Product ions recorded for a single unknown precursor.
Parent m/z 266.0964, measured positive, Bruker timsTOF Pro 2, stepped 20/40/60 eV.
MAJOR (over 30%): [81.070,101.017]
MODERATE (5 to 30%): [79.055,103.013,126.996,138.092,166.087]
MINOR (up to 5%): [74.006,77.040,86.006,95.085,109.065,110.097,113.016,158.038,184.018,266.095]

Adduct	[M+H]+
Formula	C12H15N3O2S
Smiles	O=C(CNC(=O)C1CCC2CC21)Nc1nccs1
